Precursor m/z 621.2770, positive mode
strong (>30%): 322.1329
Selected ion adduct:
[2M+Na]+
Molecular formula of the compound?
C17H18FN3O
What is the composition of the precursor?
C34H36F2N6NaO2+
Instrument:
Bruker timsTOF Pro 2
CE:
20 eV
Collision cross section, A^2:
236.4
